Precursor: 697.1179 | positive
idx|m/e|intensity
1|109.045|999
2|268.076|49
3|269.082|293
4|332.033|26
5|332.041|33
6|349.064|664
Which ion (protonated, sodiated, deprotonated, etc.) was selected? [2M+H]+
Exact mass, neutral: 348.0556
Elemental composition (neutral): C14H12F4N2O2S
Canonical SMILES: S(N)(=O)(=O)c1ccc(NCc2ccccc2F)cc1C(F)(F)F
MS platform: Bruker timsTOF Pro 2
Collision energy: 20/40/60 eV combined
Collision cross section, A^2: 238.2
